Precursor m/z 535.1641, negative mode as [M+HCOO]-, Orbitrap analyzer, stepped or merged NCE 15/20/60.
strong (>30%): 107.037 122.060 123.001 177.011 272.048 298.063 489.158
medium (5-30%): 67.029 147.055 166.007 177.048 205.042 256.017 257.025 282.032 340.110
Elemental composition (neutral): C26H26N4O4S. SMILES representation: COc1cccc(NC(=O)C2CCCN(c3nc4ccsc4c(=O)n3-c3cccc(OC)c3)C2)c1. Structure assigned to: N-(3-METHOXYPHENYL)-1-[3-(3-METHOXYPHENYL)-4-OXO-3H,4H-THIENO[3,2-D]PYRIMIDIN-2-YL]PIPERIDINE-3-CARBOXAMIDE.
